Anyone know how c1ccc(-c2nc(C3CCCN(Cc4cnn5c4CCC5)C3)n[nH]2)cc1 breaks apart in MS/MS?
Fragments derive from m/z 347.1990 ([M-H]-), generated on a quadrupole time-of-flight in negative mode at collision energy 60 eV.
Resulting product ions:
strong (>30%): 170.072 [C10H8N3-]
medium (5-30%): 227.130 [C13H15N4-] 225.115 [C13H13N4-] 158.073 [C9H8N3-] 157.064 [C9H7N3-]
weak (<5%): 197.083 [C11H9N4-] 183.079 [C11H9N3-]
